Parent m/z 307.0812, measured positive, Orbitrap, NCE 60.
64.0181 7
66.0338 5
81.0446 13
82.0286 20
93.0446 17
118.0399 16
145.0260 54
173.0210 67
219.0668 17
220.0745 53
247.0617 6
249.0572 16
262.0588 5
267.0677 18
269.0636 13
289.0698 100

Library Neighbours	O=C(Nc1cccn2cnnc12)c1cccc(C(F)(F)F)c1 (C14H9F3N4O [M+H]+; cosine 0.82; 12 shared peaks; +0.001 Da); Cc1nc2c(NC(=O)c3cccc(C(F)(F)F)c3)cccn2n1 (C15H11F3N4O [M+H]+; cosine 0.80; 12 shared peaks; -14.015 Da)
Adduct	[M+H]+
Candidate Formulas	C15H14O7 (-0.1 ppm), C13H16F2O4S (+0.6 ppm), C14H9F3N4O (+3.5 ppm), C8H20ClFN4OS2 (-3.9 ppm), C13H20Cl2N2S (+4.9 ppm); 35 CHNOPSFCl formulas within 5 ppm
Formula	C14H9F3N4O
Fragments	289.0698 C14H8F3N4+, 173.0210 C8H4F3O+, 145.0260 C7H4F3+
Groups	amide, benzene ring, pyridine, trifluoromethyl
Smiles	O=C(Nc1cccn2ncnc12)c1ccccc1C(F)(F)F
Name	N-{[1,2,4]TRIAZOLO[1,5-A]PYRIDIN-8-YL}-2-(TRIFLUOROMETHYL)BENZAMIDE
